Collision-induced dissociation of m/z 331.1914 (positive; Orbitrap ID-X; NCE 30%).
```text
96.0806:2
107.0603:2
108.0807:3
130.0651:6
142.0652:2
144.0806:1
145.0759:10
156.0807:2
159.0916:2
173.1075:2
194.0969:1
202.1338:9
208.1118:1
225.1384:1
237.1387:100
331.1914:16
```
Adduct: [M+H]+. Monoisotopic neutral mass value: 330.1844. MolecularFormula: C21H22N4. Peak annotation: 237.1387 C16H17N2+; 202.1338 C12H16N3+; 145.0759 C9H9N2+; 130.0651 C9H8N+. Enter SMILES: c1ccc(N2CC3CCN(Cc4ccnc5ccccc45)C3C2)nc1.
